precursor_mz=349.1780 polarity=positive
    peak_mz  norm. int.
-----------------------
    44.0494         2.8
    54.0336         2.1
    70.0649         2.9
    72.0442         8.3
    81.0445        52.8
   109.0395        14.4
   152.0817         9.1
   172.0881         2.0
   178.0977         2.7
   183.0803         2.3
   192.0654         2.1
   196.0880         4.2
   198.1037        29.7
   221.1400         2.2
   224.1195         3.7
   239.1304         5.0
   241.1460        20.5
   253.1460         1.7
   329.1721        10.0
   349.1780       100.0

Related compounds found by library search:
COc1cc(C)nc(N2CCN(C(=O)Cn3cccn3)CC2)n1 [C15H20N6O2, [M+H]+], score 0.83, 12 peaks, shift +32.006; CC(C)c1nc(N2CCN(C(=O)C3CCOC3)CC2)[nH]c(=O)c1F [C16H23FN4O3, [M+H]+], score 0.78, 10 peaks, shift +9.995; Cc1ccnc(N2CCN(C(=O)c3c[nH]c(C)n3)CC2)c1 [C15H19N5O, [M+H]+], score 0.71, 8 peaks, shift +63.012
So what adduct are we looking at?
[M+H]+
Top-ranked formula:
C16H21FN6O2
Count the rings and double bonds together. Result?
9
Propose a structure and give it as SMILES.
CC(C)c1nc(N2CCN(C(=O)Cn3cccn3)CC2)[nH]c(=O)c1F
Instrument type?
Orbitrap ID-X
Energy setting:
stepped or merged NCE 20/45/60
